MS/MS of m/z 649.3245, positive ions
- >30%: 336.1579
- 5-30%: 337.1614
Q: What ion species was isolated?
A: [2M+Na]+
Q: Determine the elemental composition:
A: C19H23NO3
Q: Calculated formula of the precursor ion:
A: C38H46N2NaO6+
Q: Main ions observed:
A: 336.1579 C19H23NNaO3+
Q: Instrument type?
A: Bruker timsTOF Pro 2
Q: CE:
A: 40 eV
Q: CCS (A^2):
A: 249.8
